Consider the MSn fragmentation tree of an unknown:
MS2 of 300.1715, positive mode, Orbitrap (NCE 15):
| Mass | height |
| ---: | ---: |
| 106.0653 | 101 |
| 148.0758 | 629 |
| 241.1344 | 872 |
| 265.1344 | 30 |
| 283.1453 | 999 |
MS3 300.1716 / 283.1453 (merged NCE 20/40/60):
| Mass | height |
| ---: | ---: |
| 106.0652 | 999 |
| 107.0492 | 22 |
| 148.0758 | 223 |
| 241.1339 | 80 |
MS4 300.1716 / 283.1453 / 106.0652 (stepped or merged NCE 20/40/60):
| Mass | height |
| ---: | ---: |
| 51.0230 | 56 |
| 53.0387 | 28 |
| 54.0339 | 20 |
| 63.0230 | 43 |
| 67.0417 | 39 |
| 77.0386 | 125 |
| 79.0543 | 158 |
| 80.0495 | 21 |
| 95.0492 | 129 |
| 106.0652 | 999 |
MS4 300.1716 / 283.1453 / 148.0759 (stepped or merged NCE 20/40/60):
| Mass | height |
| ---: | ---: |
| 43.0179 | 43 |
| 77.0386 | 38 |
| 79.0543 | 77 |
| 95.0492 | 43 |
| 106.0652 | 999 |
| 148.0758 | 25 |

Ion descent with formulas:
C17H22N3O2+, minus H3N gives C17H19N2O2+, minus C10H11NO2 gives C7H8N+
C17H22N3O2+, minus H3N gives C17H19N2O2+, minus C8H9NO gives C9H10NO+
Adduct	[M+NH4]+
Formula	C17H18N2O2
Class	Diphenylmethanes
Smiles	CC(=O)Nc1ccc(Cc2ccc(NC(C)=O)cc2)cc1
Name	4',4''-Methylenebis(acetanilide)
